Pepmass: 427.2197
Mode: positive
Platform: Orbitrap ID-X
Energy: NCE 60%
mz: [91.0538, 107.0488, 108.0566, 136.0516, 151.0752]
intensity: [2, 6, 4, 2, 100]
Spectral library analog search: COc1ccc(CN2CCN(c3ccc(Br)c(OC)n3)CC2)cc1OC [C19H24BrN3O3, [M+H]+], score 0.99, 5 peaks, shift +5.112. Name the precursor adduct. [M+H]+. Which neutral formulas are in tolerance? C12H30N10O5S (+0.7 ppm), C20H26N8O3 (-0.9 ppm), C18H35ClN2O7 (-2.0 ppm), C15H35ClN8S2 (+2.3 ppm), C17H33ClF2N6S (-4.6 ppm); 56 CHNOPSFCl formulas within 5 ppm. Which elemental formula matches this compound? C20H26N8O3. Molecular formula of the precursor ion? C20H27N8O3+. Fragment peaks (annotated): 151.0752 C9H11O2+, 107.0488 C7H7O+. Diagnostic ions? 107.0488 = hydroxybenzyl, 91.0538 = benzyl/tropylium. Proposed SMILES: CCn1nnc2c(N3CCN(C(=O)NCc4ccc(OC)c(OC)c4)CC3)ncnc21.
